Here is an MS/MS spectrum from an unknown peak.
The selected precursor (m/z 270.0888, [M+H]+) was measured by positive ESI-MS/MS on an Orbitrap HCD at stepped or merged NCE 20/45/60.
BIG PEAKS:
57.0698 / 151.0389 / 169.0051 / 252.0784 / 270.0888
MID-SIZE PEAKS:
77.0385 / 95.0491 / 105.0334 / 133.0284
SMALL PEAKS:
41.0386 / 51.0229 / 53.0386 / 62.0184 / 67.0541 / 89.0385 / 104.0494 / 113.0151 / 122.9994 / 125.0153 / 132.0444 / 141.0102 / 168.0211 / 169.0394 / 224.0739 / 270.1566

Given [M+H]+, one obtains M = 270.0888 - 1.0073 = 269.0815 Da.
13 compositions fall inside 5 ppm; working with C13H16ClNO3 (-1.3 ppm; RDBE 6).
The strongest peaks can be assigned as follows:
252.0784 C13H15ClNO2+, loss of water (H2O)
169.0051 C8H6ClO2+, loss of C5H11NO
133.0284 C8H5O2+, loss of C5H12ClNO
105.0334 C7H5O+, loss of C6H12ClNO2; benzoyl
95.0491 C6H7O+, loss of C7H10ClNO2
77.0385 C6H5+, loss of C7H12ClNO3; phenyl
57.0698 C4H9+, loss of C9H8ClNO3; butyl cation
Structural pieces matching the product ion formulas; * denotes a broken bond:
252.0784 *C(=O)c1cc(CNC(=O)C(C)(C)C)ccc1Cl
169.0051 *Cc1ccc(Cl)c(C(=O)O)c1
133.0284 *Cc1ccc(*)c(C(=O)O)c1
57.0698 *C(C)(C)C
With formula C13H16ClNO3, the structure that explains the spectrum is CC(C)(C)C(=O)NCc1ccc(Cl)c(C(=O)O)c1.
